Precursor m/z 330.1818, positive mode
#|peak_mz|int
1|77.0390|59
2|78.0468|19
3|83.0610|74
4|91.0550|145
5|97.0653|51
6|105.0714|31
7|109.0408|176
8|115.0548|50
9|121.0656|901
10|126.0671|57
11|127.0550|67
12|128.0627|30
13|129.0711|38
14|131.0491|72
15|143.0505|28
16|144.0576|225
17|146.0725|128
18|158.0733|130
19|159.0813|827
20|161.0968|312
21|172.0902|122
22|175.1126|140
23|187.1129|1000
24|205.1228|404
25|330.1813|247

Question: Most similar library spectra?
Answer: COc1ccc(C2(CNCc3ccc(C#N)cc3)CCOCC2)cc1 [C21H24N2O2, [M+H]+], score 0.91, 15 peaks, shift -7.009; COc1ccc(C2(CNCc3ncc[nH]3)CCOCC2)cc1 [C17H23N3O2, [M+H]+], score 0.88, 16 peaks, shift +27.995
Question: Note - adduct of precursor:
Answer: [M+H]+
Question: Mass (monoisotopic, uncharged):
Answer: 329.1739
Question: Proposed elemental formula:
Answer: C18H23N3O3
Question: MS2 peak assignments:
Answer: 205.1228 C13H17O2+; 187.1129 C13H15O+; 161.0968 C11H13O+; 159.0813 C11H11O+; 144.0576 C8H6N3+; 121.0656 C8H9O+; 109.0408 C5H5N2O+; 91.0550 C7H7+
Question: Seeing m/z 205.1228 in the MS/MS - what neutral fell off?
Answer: C5H7N3O
Question: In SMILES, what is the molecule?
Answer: C1(C(NC(=O)c2cn[nH]c2C)c2ccc(OC)cc2)CCOCC1
Question: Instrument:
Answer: Bruker timsTOF Pro 2
Question: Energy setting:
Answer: 20/40/60 eV combined
Question: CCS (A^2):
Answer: 193.1
